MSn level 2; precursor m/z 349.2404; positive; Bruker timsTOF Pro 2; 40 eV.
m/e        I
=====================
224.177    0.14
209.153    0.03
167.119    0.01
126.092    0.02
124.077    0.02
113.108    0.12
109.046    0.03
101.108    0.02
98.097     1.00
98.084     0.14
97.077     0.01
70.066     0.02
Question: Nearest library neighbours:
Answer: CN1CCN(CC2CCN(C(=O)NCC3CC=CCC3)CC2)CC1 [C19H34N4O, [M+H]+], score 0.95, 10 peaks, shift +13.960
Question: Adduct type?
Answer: [M+H]+
Question: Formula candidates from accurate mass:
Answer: C19H29FN4O (+1.7 ppm), C19H37FS2 (+3.0 ppm), C11H28N10O3 (-4.2 ppm), C14H29F5N4 (+5.4 ppm), C16H33FN4OS (-8.0 ppm); 20 CHNOPSFCl formulas within 10 ppm
Question: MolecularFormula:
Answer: C19H29FN4O
Question: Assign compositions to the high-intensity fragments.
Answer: 224.177 C12H22N3O+; 113.108 C6H13N2+; 98.097 C6H12N+; 98.084 C5H10N2+
Question: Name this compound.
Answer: N-[(3-fluorophenyl)methyl]-4-[(4-methylpiperazin-1-yl)methyl]piperidine-1-carboxamide
Question: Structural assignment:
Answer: CN1CCN(CC2CCN(C(=O)NCc3cccc(F)c3)CC2)CC1
